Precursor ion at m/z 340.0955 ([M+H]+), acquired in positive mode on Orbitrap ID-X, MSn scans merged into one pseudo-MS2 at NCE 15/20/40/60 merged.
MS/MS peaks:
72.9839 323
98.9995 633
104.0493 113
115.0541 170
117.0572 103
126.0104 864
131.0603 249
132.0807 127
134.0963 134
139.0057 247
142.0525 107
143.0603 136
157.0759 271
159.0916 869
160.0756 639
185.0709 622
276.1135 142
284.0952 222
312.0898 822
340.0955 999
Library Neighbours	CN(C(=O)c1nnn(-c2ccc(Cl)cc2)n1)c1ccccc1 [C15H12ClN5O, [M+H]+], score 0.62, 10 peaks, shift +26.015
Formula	C17H14ClN5O
Smiles	CC1Cc2ccccc2N1C(=O)c1nnn(-c2ccc(Cl)cc2)n1
